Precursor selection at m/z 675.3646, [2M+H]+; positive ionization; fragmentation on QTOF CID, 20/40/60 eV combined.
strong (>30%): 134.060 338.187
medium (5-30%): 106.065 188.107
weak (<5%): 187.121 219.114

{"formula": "C20H23N3O2", "fragments": "338.187 C20H24N3O2+; 219.114 C12H15N2O2+; 188.107 C12H14NO+; 134.060 C8H8NO+; 106.065 C7H8N+", "smiles": "Cc1ccc(C(=O)NCCCC(=O)N2CCc3ccccc32)c(C)n1", "name": "N-[4-(2,3-dihydro-1H-indol-1-yl)-4-oxobutyl]-2,6-dimethylpyridine-3-carboxamide"}
